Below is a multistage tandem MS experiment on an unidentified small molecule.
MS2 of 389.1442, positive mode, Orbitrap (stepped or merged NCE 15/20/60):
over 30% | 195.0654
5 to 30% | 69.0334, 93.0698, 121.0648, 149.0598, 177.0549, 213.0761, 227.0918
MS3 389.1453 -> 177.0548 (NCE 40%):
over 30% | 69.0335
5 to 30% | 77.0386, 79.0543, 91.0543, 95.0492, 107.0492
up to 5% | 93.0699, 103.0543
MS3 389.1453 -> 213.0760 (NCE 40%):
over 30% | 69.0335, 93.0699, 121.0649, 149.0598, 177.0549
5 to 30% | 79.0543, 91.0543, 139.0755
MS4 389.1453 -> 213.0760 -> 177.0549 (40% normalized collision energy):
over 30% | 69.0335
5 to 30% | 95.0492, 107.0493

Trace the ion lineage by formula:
C17H25O10+ -(C7H16O7)-> C10H9O3+
C17H25O10+ -(C7H12O5)-> C10H13O5+ -(H4O2)-> C10H9O3+
ADDUCT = [M+H]+
FORMULA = C17H24O10
CLASS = Lipids and lipid-like molecules > Prenol lipids > Terpene glycosides
NAME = Verbenalin
SMILES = COC(=O)C1=COC(OC2OC(CO)C(O)C(O)C2O)C2C(C)CC(=O)C12
